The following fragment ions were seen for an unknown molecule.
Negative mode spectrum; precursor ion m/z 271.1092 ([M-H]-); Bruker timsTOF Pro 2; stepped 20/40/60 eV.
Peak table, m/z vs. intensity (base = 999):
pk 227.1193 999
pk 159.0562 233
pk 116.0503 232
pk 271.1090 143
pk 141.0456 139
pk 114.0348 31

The [M-H]- assignment implies a neutral mass of 271.1092 + 1.0073 = 272.1165 Da.
Tolerance 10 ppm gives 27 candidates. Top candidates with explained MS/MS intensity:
C7H18ClFN6O2 +0.4 ppm, 90%
C15H16N2O3 +1.4 ppm, 100%
C7H20N4O5S +3.8 ppm, 86%
C9H17N6O2P +5.2 ppm, 91%
C8H13FN8O2 +7.1 ppm, 100%
Fragment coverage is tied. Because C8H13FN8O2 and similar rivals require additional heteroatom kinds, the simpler C15H16N2O3 is chosen (+1.4 ppm; RDBE 9).
Assigned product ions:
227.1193 C14H15N2O-, loss of carbon dioxide (CO2)
159.0562 C9H7N2O-, loss of C6H8O2
141.0456 C9H5N2-, loss of C6H10O3
116.0503 C8H6N-, loss of C7H9NO3
114.0348 C8H4N-, loss of C7H11NO3
Likely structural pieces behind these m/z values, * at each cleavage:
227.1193 *CC1CCCN1C(=O)c1cccc2cc[nH]c12
159.0562 *N(*)C(=O)c1cccc2cc[nH]c12
116.0503 *c1cccc2cc[nH]c12
114.0348 *c1cccc2cc[nH]c12
ID: O=C(O)CC1CCCN1C(=O)c1cccc2cc[nH]c12  FORMULA: C15H16N2O3
